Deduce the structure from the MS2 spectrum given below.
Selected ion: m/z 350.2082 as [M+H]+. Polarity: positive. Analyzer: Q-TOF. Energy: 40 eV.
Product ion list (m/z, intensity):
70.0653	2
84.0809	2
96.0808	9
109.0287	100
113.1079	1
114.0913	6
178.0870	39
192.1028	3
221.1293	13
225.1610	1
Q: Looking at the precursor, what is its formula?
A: C18H28N3O4+
Q: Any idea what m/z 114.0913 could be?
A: C6H12NO+
Q: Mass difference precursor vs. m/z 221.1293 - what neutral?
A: C6H11NO2
Q: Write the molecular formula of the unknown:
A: C18H27N3O4
Q: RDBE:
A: 7
Q: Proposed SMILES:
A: Cc1occc1C(=O)NC1CCN(CC(=O)NCC2CCCO2)CC1
